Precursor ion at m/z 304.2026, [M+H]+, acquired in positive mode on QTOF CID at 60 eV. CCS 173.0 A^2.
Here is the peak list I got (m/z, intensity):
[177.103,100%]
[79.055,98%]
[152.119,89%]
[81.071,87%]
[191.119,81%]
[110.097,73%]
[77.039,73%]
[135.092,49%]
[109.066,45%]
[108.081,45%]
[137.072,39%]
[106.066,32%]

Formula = C17H25N3O2
Smiles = CC(C)(C)C(=O)N1CC2CCCC2(c2nnc(C3CC3)o2)C1
